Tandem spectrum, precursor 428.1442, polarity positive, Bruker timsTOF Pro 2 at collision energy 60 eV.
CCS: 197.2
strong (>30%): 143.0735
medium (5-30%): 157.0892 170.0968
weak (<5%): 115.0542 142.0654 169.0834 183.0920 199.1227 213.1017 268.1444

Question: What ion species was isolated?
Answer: [M+H]+
Question: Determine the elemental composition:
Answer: C22H22FN3O3S
Question: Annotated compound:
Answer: 4-[4-(4-fluorobenzenesulfonyl)-1,4-diazepane-1-carbonyl]-2-methylquinoline
Question: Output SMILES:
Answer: Cc1cc(C(=O)N2CCCN(S(=O)(=O)c3ccc(F)cc3)CC2)c2ccccc2n1
